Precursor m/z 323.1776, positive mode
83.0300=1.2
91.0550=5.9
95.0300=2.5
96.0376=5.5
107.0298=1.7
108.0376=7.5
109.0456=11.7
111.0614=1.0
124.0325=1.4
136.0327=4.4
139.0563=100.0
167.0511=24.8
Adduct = [M+H]+
Formula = C17H23FN2O3
Precursor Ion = C17H24FN2O3+
Fragments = 167.0511 C9H8FO2+; 139.0563 C8H8FO+; 136.0327 C8H5FO+; 109.0456 C7H6F+; 108.0376 C7H5F+; 96.0376 C6H5F+
Diagnostic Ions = 109.0456 = fluorobenzyl
Groups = ester; amide; methoxy; tertiary amine; benzene ring; piperidine; aryl fluoride
Smiles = CCNC(=O)C1CCCN(Cc2ccc(C(=O)OC)cc2F)C1
Instrument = Bruker timsTOF Pro 2
Collision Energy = 60 eV
Ccs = 180.0
